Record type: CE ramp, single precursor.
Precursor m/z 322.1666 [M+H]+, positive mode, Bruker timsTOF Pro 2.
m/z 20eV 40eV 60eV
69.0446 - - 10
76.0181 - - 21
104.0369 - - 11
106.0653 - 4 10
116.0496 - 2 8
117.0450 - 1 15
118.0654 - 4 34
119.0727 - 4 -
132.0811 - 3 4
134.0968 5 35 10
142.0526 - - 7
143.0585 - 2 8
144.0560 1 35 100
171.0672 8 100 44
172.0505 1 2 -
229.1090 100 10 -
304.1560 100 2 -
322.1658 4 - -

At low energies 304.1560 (C18H18N5+) dominates the spectrum; 144.0560 (C8H6N3+) does so at high energies.
{"formula": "C18H19N5O", "smiles": "CC(CNc1ccccc1)NC(=O)c1cc(-n2cccn2)ccn1", "name": "N-[1-(phenylamino)propan-2-yl]-4-(1H-pyrazol-1-yl)pyridine-2-carboxamide"}
